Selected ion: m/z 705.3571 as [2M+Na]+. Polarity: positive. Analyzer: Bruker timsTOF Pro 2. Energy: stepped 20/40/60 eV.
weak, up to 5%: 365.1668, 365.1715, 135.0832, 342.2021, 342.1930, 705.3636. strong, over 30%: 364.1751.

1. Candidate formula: C18H23N5O2
2. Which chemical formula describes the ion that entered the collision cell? C36H46N10NaO4+
3. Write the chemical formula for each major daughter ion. 364.1751 C18H23N5NaO2+
4. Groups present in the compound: amide; methoxy; pyridine; pyrrolidine
5. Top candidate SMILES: COC1CC(c2nc(C3CC3)n[nH]2)N(C(=O)Cc2ccc(C)nc2)C1
